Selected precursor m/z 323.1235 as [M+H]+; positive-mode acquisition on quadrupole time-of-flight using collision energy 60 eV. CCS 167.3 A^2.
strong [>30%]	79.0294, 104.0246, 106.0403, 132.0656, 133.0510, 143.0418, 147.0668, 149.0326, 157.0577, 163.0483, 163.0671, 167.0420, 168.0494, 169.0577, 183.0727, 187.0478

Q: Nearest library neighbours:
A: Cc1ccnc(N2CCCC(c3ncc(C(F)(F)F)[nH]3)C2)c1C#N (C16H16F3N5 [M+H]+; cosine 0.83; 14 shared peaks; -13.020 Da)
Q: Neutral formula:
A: C14H13F3N6
Q: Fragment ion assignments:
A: 187.0478 C8H6F3N2+, 149.0326 C5H4F3N2+, 147.0668 C7H7N4+, 143.0418 C6H5F2N2+, 79.0294 C4H3N2+
Q: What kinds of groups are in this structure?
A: nitrile, piperidine, imidazole, trifluoromethyl
Q: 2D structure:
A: N#Cc1nccnc1N1CCCC(c2ncc(C(F)(F)F)[nH]2)C1
Q: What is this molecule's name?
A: 3-{3-[5-(trifluoromethyl)-1H-imidazol-2-yl]piperidin-1-yl}pyrazine-2-carbonitrile
